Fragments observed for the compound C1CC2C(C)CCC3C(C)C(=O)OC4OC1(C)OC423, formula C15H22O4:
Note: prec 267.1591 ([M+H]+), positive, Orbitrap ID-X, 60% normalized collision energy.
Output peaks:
43.018 (946), 91.054 (459), 93.070 (651), 105.070 (999), 107.086 (494), 119.086 (468), 131.086 (432), 133.102 (488)
